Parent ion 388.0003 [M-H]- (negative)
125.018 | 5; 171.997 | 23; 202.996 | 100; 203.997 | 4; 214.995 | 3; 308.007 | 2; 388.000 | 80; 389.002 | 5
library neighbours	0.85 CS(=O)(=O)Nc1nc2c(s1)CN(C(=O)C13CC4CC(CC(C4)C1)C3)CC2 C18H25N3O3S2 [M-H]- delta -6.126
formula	C14H13ClFN3O3S2
fragments	125.018 C5H5N2S-
groups	amide, sulfonamide, benzene ring, thiazole, aryl fluoride, aryl chloride
smiles	CS(=O)(=O)Nc1nc2c(s1)CN(C(=O)c1ccc(F)c(Cl)c1)CC2
name	N-[5-(3-chloro-4-fluorobenzoyl)-4H,5H,6H,7H-[1,3]thiazolo[5,4-c]pyridin-2-yl]methanesulfonamide
instrument	Bruker timsTOF Pro 2
collision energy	20 eV
ccs	191.3
